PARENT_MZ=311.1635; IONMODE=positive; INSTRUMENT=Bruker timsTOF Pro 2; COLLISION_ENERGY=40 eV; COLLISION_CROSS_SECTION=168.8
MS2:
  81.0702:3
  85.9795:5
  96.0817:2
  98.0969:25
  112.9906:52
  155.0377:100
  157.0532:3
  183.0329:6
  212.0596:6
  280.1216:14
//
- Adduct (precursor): [M+H]+
- What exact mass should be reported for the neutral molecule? 310.1560
- Assign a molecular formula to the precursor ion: C15H24ClN4O+
- Identify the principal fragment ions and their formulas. 280.1216 C14H19ClN3O+; 212.0596 C9H11ClN3O+; 183.0329 C8H8ClN2O+; 157.0532 C7H10ClN2+; 155.0377 C7H8ClN2+; 112.9906 C4H2ClN2+; 98.0969 C6H12N+
- Peak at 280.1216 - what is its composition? C14H19ClN3O+
- What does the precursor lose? CH5N (methylamine) to 280.1216
- Which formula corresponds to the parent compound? C15H23ClN4O
- What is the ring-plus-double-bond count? 6
- Substructures: amide; secondary amine; piperidine; pyrimidine; aryl chloride
- Proposed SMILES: CNCC1CCN(C(=O)c2nc(C(C)C)ncc2Cl)CC1
